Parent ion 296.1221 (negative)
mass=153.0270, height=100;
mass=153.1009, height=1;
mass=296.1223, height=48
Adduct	[M-H]-
Neutral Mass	297.1289
Candidate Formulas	C14H17F2N3O2 (+1.7 ppm), C19H20ClN (+3.2 ppm), C16H24ClNS (-8.2 ppm); 24 CHNOPSFCl formulas within 10 ppm
Formula	C14H17F2N3O2
Fragments	153.0270 C7H3F2N2-
Groups	amide, benzene ring, imidazole, aryl fluoride
Smiles	CCONC(=O)C(C(C)C)n1cnc2cc(F)c(F)cc21
Instrument	Bruker timsTOF Pro 2
Collision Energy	20 eV
Ccs	167.7
